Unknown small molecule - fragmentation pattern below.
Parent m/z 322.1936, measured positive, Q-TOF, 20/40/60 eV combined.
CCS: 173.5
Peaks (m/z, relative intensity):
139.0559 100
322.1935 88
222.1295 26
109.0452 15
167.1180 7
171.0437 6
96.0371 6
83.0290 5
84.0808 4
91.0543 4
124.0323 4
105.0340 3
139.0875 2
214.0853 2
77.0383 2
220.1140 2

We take [M+H]+, so the intact neutral weighs 322.1936 - 1.0073 = 321.1863 Da.
Formula: C17H24FN3O2, +3.3 ppm, RDBE 7 (one of 19 candidates at 10 ppm).
What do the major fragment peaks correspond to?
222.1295 C13H17FNO+, loss of C4H8N2O
167.1180 C9H15N2O+, loss of C8H10FNO
139.0559 C8H8FO+, loss of C9H17N3O
109.0452 C7H6F+, loss of C10H19N3O2; fluorobenzyl
96.0371 C6H5F+, loss of C11H20N3O2
Give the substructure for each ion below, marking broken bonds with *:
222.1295 *C1CCN(Cc2cccc(OC)c2F)CC1
167.1180 *CCC(CC*)N1CCCNC1=O
139.0559 *Cc1cccc(OC)c1F
109.0452 *Cc1cccc(*)c1F
The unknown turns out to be 1-{1-[(2-fluoro-3-methoxyphenyl)methyl]piperidin-4-yl}-1,3-diazinan-2-one; its formula is C17H24FN3O2 and its SMILES is COc1cccc(CN2CCC(N3CCCNC3=O)CC2)c1F.
